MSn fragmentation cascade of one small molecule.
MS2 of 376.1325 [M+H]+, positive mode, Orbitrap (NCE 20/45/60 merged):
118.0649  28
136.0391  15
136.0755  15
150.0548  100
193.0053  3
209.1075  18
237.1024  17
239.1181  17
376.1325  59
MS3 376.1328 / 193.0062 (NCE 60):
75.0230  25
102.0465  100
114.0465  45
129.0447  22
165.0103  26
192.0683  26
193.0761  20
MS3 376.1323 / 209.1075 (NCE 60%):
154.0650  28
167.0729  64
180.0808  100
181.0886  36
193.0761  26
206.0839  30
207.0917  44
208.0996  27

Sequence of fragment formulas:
C18H22N3O4S+, minus C10H17NO2 gives C8H5N2O2S+
C18H22N3O4S+, minus C4H9NO4S gives C14H13N2+
FORMULA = C18H21N3O4S
SMILES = CCNS(=O)(=O)c1ccc2c(c1)N(C(=O)Cc1ccc(OC)cn1)CC2
